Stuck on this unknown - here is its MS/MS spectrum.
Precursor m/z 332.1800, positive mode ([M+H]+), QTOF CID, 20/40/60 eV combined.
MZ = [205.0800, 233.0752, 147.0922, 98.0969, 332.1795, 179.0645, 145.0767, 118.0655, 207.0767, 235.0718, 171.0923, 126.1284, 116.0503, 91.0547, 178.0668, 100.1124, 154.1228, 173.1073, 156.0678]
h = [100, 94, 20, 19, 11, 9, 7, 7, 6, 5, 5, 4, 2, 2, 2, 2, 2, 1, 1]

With [M+H]+ as the ion type, we get M = 332.1800 - 1.0073 = 331.1727.
Of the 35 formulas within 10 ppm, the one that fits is C18H25N3OS (+2.7 ppm, RDBE 8).
Given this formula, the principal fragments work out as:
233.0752 C12H13N2OS+, loss of C6H13N
205.0800 C11H13N2S+, loss of C7H13NO
179.0645 C9H11N2S+, loss of C9H15NO
147.0922 C9H11N2+, loss of C9H15NOS
98.0969 C6H12N+, loss of C12H14N2OS
The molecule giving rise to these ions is Cc1nc(SC(C)C(=O)N2CCCCCC2)c(C#N)c(C)c1C (C18H25N3OS).
